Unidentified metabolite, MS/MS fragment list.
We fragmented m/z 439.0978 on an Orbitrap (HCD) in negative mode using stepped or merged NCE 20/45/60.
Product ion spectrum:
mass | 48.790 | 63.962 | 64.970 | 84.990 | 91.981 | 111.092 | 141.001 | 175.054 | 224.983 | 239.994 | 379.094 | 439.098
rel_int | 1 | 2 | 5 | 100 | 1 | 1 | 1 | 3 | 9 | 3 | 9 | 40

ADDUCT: [M-H]-
NEUTRAL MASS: 440.1051
FORMULA: C17H23F3N2O4S2
GROUPS: tertiary amine; sulfonamide; thioether; benzene ring; trifluoromethyl
SMILES: O=S(=O)(NCC1(N2CCSCC2)CCOCC1)c1ccccc1OC(F)(F)F
